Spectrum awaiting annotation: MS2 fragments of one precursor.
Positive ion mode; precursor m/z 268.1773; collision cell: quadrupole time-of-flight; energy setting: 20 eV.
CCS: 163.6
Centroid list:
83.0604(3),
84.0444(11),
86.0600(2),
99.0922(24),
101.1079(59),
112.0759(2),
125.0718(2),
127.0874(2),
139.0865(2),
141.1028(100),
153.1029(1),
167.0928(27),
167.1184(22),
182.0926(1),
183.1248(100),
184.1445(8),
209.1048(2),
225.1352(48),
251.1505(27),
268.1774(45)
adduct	[M+H]+
neutral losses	H3N (ammonia) to 251.1505
formula	C12H21N5O2
rdbe	5
groups	amide; primary amine; tertiary amine; piperazine
smiles	Cc1nc(CN2CCN(C(=O)CC(C)N)CC2)no1
